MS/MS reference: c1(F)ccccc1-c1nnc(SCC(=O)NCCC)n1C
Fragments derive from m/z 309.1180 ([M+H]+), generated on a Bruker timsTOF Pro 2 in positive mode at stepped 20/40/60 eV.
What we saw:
m/z (Th)	norm. int.
95.030	3.1
101.039	2.6
102.035	14.4
121.045	5.3
122.041	35.8
123.025	19.8
130.041	2.8
136.057	13.3
137.055	3.5
149.052	25.1
177.046	5.6
178.078	5.9
190.044	4.3
208.034	5.0
209.042	6.0
222.049	2.9
249.060	2.4
250.045	100.0
252.042	6.0
309.119	23.7
